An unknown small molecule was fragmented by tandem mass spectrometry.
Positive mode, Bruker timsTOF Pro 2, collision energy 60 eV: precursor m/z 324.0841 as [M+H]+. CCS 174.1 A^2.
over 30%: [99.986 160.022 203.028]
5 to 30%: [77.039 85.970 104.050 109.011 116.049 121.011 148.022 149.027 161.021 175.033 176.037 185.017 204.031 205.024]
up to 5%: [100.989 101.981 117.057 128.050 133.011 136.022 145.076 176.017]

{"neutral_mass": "323.0762", "precursor_ion": "C14H18N3O2S2+", "fragments": "203.028 C10H7N2OS+; 175.033 C9H7N2S+; 160.022 C9H6NS+", "diagnostic_ions": "77.039 = phenyl", "formula": "C14H17N3O2S2", "rdbe": "8", "groups": "urea; benzene ring", "smiles": "CC(CS(C)=O)NC(=O)Nc1cc(-c2ccccc2)ns1"}
